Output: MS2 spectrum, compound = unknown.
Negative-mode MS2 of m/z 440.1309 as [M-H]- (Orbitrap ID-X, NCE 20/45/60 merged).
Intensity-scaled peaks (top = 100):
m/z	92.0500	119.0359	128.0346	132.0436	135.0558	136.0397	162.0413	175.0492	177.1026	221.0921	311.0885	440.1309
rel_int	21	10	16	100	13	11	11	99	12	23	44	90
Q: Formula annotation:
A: C19H19N7O6
Q: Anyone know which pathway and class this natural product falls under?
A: Alkaloids; Pseudoalkaloids; pteridine alkaloids
Q: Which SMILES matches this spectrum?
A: Nc1nc(=O)c2nc(CNc3ccc(C(=O)NC(CCC(=O)O)C(=O)O)cc3)cnc2[nH]1
Q: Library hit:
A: 2-((4-((2-Amino-4-Oxo-1H-Pteridin-6-Yl)Methylamino)Benzoyl)Amino)Pentanedioic Acid
